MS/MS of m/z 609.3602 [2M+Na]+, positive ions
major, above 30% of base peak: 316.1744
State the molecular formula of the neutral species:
C14H23N5O2
Instrument:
Bruker timsTOF Pro 2
CE:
40 eV
Collision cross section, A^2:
257.1
